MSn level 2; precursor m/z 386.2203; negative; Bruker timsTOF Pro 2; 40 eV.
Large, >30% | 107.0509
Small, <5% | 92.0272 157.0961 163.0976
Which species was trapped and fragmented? [M-H]-
Which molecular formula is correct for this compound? C20H29N5O3
Elucidated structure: n12c(nnc1CNC(=O)N(CC(O)COc1cccc(C)c1)C(C)C)CCC2
